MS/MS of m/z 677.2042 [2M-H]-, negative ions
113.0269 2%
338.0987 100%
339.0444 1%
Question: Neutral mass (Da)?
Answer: 339.1053
Question: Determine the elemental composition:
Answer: C15H18FN3O3S
Question: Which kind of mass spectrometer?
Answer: Bruker timsTOF Pro 2
Question: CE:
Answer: 40 eV
Question: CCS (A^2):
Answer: 241.7
